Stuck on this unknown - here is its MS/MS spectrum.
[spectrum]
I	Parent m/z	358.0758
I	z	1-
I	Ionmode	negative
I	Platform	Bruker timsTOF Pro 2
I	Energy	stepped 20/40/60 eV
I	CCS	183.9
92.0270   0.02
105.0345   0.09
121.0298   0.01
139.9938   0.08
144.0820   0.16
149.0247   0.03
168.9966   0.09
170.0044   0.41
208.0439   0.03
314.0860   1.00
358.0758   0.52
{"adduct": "[M-H]-", "neutral_mass": "359.0827", "precursor_ion": "C18H16NO5S-", "neutral_losses": "CO2 (carbon dioxide) to 314.0860", "formula": "C18H17NO5S", "smiles": "COc1cc(C(=O)O)ccc1S(=O)(=O)N1CC2(CC2)c2ccccc21", "name": "4-({1',2'-dihydrospiro[cyclopropane-1,3'-indol]-1'-yl}sulfonyl)-3-methoxybenzoic acid"}
